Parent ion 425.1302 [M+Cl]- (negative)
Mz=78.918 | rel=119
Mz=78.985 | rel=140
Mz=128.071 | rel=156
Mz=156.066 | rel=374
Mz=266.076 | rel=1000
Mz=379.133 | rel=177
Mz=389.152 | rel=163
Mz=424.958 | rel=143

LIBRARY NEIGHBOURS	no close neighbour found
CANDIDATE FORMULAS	C21H19FN6O (+0.9 ppm), C14H27N6O3PS (+1.3 ppm), C15H29F2O7P (-2.8 ppm), C12H26Cl2F2N8 (-4.5 ppm); 62 CHNOPSFCl formulas within 5 ppm
FORMULA	C21H19FN6O
FRAGMENTS	389.152 C21H18FN6O-
SMILES	O=C(CCNc1c(-c2ccc(F)cc2)nc2cnccn12)NCc1ccccn1
NAME	3-{[2-(4-FLUOROPHENYL)IMIDAZO[1,2-A]PYRAZIN-3-YL]AMINO}-N-[(PYRIDIN-2-YL)METHYL]PROPANAMIDE
INSTRUMENT	Orbitrap ID-X
COLLISION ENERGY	NCE 20%
